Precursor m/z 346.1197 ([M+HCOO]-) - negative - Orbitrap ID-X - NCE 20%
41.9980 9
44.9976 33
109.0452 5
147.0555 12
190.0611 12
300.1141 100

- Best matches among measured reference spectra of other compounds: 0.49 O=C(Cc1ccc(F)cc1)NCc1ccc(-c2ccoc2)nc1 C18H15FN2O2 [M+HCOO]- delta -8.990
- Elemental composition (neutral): C16H16FN3O2
- Total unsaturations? 10
- Candidate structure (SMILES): O=C(Cc1cccc(F)c1)NC1CCc2n[nH]c(=O)cc2C1
